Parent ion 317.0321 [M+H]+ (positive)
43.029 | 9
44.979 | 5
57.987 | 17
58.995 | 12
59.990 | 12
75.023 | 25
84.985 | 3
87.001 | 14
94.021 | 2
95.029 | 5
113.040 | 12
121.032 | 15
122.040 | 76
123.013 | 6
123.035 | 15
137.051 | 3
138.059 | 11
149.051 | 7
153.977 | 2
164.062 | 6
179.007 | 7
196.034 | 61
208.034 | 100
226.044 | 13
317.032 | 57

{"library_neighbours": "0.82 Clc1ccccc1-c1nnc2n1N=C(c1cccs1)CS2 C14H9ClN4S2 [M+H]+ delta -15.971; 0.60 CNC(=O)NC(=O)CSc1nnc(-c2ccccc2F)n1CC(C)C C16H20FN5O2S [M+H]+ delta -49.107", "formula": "C14H9FN4S2", "precursor_ion": "C14H10FN4S2+", "fragments": "208.034 C9H7FN3S+; 196.034 C8H7FN3S+; 179.007 C8H4FN2S+; 75.023 C6H3+; 57.987 C2H2S+", "groups": "thioether; benzene ring; thiophene; aryl fluoride", "smiles": "Fc1ccc(-c2nnc3n2N=C(c2cccs2)CS3)cc1", "instrument": "Orbitrap ID-X, MSn scans merged into one pseudo-MS2", "collision_energy": "NCE 20/30/40/60 merged"}
